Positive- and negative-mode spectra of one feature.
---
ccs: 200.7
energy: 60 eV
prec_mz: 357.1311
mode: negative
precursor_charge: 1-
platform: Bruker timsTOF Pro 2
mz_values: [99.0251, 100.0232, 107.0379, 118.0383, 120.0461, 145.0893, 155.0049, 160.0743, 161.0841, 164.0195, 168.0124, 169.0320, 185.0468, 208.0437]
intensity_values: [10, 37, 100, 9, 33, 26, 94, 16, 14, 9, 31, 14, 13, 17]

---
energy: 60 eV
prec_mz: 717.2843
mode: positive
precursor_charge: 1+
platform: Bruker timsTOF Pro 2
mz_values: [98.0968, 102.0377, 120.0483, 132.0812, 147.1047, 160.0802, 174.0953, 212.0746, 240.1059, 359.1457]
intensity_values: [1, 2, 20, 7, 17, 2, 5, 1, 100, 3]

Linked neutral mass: 358.1384 from 357.1311 as [M-H]-; 358.1385 from 717.2843 as [2M+H]+
Empirical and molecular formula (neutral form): C16H26N2O3S2. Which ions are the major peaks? from the [M-H]- precursor, 208.0437 C10H10NO2S-, 168.0124 C7H6NO2S-, 155.0049 C6H5NO2S-, 145.0893 C10H11N-, 100.0232 C4H6NS-. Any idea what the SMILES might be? N1(C(C)(C)CNc2ccc(S(=O)(=O)CC)cc2)CCS(=O)CC1. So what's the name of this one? 4-(1-{[4-(ethanesulfonyl)phenyl]amino}-2-methylpropan-2-yl)-1lambda4-thiomorpholin-1-one.
